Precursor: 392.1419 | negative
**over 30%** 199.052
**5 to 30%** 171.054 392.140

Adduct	[M-H]-
Formula	C22H20FN3O3
Smiles	CC(C)C(NC(=O)Cn1cnc2c(oc3ccccc32)c1=O)c1ccc(F)cc1
Instrument	Bruker timsTOF Pro 2
Collision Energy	20 eV
Ccs	209.2
